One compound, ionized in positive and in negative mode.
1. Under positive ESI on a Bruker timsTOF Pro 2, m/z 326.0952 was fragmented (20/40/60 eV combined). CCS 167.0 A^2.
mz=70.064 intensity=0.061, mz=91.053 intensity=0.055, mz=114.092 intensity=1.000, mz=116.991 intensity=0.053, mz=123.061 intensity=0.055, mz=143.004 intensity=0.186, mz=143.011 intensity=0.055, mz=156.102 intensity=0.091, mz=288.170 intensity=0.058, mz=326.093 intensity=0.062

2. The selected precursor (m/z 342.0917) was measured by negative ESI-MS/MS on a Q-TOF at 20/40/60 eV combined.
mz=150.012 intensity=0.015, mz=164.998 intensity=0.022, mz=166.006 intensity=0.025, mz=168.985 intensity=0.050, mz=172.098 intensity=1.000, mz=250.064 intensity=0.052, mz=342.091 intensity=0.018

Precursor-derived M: 343.0985 from 326.0952 as [M+H-H2O]+, 343.0990 from 342.0917 as [M-H]-.
formula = C16H19ClFNO4
fragments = from the [M-H]- precursor, 250.064 C13H13ClNO2-; 172.098 C8H14NO3-
smiles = O=C(O)CCN(CC1CCCO1)C(=O)Cc1c(F)cccc1Cl
